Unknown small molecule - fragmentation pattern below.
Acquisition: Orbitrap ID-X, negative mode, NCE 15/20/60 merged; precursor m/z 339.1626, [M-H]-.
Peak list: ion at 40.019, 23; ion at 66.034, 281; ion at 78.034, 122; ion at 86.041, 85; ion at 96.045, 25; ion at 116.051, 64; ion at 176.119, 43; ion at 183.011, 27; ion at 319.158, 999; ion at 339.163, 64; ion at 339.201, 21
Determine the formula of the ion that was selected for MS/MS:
C16H21F2N4O2-
Propose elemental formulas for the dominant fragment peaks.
319.158 C16H20FN4O2-; 78.034 C5H4N-; 66.034 C4H4N-
Write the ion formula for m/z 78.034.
C5H4N-
From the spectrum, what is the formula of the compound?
C16H22F2N4O2
Total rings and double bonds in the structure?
7
What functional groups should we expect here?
aniline nitrogen, urea, pyridine, piperidine
Assigned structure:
O=C(Nc1ccc(N2CCCCC2)nc1)N1CCOCC(F)(F)C1
